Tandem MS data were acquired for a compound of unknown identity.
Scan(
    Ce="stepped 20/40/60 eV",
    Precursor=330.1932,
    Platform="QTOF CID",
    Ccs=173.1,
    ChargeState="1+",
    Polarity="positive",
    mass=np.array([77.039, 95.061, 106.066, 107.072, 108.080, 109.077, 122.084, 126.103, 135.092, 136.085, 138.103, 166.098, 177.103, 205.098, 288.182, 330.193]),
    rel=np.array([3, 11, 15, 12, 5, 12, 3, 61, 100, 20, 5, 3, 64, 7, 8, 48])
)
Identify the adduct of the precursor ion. [M+H]+
State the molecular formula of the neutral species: C17H23N5O2
Please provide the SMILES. CC(=O)Nc1ccc(C)c(NCC(=O)Nc2c(C)nn(C)c2C)c1
